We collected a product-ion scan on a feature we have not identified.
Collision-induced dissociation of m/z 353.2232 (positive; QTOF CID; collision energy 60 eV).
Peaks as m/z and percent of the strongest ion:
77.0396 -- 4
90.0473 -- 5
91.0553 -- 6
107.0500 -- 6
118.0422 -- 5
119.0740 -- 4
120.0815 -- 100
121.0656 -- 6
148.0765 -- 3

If [M+H]+ is correct, the neutral compound is 353.2232 - 1.0073 = 352.2159 Da.
30 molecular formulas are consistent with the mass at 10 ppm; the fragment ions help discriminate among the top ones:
C19H29FN2O3 -0.8 ppm, 100%
C22H28N2O2 +2.4 ppm, 100%
C15H25FN8O +6.8 ppm, 100%
C19H32N2O2S -7.2 ppm, 100%
Tie-break: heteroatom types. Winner C22H28N2O2 (+2.4 ppm, RDBE 10); runner-up C19H29FN2O3 needs more element kinds.
Observed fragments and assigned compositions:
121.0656 C8H9O+, loss of C14H20N2O; methoxybenzyl
120.0815 C8H10N+, loss of C14H19NO2
107.0500 C7H7O+, loss of C15H22N2O; hydroxybenzyl
91.0553 C7H7+, loss of C15H22N2O2; benzyl/tropylium
90.0473 C7H6+, loss of C15H23N2O2
Note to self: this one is CNC(=O)c1ccc(CN2CCCC(Cc3ccc(OC)cc3)C2)cc1, C22H28N2O2.
